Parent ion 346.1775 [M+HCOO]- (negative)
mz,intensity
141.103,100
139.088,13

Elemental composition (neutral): C17H23N3O2
Groups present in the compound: amide, urea, benzene ring, piperidine
Top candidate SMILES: CC(=O)NC1CCCN(C(=O)NC2CC2c2ccccc2)C1
MS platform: Bruker timsTOF Pro 2
Energy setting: 40 eV
CCS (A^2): 188.0
